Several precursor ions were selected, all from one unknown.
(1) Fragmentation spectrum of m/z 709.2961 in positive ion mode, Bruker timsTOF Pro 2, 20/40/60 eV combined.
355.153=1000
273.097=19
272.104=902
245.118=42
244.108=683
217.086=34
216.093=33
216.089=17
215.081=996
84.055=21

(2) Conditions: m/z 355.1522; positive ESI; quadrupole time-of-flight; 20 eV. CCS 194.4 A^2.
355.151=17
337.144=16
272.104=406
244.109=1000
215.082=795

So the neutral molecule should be 354.1444 from 709.2961 as [2M+H]+, 354.1449 from 355.1522 as [M+H]+.
Q: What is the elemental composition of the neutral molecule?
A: C17H18N6O3
Q: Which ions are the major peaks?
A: from the [M+H]+ precursor, 272.104 C14H14N3O3+, 244.109 C13H14N3O2+, 215.082 C12H11N2O2+
Q: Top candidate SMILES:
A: COc1ccc(C)cc1-n1ccc(C(=O)NCC(=O)Nc2cn[nH]c2)n1
